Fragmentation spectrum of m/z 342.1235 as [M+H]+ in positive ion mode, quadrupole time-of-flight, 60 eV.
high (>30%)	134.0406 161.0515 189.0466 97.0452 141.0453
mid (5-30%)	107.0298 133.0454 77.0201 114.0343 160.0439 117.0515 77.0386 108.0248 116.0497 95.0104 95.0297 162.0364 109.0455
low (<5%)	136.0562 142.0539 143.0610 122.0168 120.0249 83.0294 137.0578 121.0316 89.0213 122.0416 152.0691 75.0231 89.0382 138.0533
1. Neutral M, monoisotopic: 341.1151
2. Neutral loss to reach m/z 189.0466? C6H10F3N
3. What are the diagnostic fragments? 77.0386 = phenyl
4. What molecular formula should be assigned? C16H15F4N3O
5. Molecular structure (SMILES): O=C(c1ccc(-n2cccn2)c(F)c1)N1CCCC(C(F)(F)F)C1
